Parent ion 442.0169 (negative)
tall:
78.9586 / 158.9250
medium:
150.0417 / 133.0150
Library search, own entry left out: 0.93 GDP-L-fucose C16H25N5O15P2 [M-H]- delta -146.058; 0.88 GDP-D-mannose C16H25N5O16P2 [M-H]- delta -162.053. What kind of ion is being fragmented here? [M-H]-. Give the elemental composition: C10H15N5O11P2. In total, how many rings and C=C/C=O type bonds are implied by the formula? 7. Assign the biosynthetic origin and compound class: Carbohydrates / Nucleosides. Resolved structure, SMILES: Nc1nc(=O)c2ncn(C3OC(COP(=O)(O)OP(=O)(O)O)C(O)C3O)c2[nH]1. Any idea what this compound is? Guanosine Diphosphate. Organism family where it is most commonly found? Hominidae. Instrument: Orbitrap ID-X. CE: 60% (normalized).
